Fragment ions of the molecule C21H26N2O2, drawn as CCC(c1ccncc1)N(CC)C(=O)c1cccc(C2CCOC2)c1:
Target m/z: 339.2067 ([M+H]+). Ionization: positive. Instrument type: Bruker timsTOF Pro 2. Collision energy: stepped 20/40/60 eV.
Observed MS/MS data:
mz,intensity,formula
80.0490,9,C5H6N+
91.0542,8,C7H7+
93.0573,8,C6H7N+
106.0653,18,C7H8N+
108.0808,7,C7H10N+
119.0519,9,
120.0793,13,C8H10N+
135.0919,49,C8H11N2+
174.0915,7,C11H12NO+
175.0762,27,C11H11O2+
202.1230,5,C13H16NO+
339.2074,100,C21H27N2O2+
CCS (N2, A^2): 187.8
